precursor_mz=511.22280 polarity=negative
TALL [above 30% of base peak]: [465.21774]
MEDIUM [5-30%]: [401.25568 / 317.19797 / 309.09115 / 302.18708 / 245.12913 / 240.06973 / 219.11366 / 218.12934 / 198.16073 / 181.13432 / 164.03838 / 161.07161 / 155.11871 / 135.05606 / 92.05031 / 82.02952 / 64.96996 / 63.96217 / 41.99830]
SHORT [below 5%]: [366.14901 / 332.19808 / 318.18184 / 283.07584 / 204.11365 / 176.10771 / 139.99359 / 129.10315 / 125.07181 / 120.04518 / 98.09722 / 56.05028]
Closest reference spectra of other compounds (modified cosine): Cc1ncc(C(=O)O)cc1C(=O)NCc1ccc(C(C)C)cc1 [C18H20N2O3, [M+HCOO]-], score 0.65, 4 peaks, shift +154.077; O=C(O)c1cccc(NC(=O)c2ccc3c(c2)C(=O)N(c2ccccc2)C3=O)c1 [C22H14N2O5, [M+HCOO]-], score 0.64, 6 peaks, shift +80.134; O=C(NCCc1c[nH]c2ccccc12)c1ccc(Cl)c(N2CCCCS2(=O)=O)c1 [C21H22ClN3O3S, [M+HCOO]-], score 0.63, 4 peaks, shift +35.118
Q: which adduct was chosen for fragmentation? [M+HCOO]-
What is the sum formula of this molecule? C22H34N4O5S
Which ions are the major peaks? 465.21774 C22H33N4O5S-; 240.06973 C11H14NO3S-; 198.16073 C10H20N3O-; 135.05606 C7H7N2O-; 64.96996 HO2S-
Inferred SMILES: CCC(C)NC(=O)CN1CCN(C(=O)c2ccc(S(=O)(=O)NCC3CCCO3)cc2)CC1
Instrument: Orbitrap ID-X, MSn scans merged into one pseudo-MS2
Which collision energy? merged NCE 15/20/40/60
